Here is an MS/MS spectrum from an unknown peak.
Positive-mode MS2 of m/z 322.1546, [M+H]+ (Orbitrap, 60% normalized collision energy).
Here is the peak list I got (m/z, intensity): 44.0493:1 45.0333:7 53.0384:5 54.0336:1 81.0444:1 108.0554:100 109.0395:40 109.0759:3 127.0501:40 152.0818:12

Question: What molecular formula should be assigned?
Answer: C19H19N3O2
Question: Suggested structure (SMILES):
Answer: Cc1cc(C(=O)NCCOc2ccccc2-c2ccccc2)n[nH]1
